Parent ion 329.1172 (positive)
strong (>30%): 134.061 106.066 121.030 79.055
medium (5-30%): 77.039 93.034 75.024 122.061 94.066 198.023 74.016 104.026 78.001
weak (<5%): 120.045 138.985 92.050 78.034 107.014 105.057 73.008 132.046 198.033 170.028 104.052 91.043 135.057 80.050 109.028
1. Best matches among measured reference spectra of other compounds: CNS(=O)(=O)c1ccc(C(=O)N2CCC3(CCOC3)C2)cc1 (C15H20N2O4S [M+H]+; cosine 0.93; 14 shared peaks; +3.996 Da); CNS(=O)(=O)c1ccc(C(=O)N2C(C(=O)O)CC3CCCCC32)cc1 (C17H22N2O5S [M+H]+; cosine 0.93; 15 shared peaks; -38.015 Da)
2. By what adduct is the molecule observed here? [M+H]+
3. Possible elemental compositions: C14H26ClFOS2 (+0.5 ppm), C14H20N2O5S (+1.9 ppm), C14H27Cl2O2P (-8.1 ppm); 67 CHNOPSFCl formulas within 10 ppm
4. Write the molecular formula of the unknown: C14H20N2O5S
5. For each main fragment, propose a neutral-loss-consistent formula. 134.061 C8H8NO+, 106.066 C7H8N+, 79.055 C6H7+, 77.039 C6H5+, 75.024 C6H3+
6. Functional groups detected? amide; methoxy; sulfonamide; benzene ring; morpholine
7. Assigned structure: CNS(=O)(=O)c1ccc(C(=O)N2CCOC(COC)C2)cc1
8. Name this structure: 4-[2-(methoxymethyl)morpholine-4-carbonyl]-N-methylbenzene-1-sulfonamide
9. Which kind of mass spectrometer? Bruker timsTOF Pro 2
10. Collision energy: 60 eV
11. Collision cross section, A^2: 177.3
